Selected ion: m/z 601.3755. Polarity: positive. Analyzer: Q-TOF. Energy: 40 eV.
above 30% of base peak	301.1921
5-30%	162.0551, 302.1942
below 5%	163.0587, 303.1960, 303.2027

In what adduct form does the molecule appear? [2M+H]+. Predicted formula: C18H24N2O2. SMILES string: CC(=O)Nc1cccc(C(=O)N2CCCC3CCCCC32)c1. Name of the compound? N-[3-(decahydroquinoline-1-carbonyl)phenyl]acetamide.
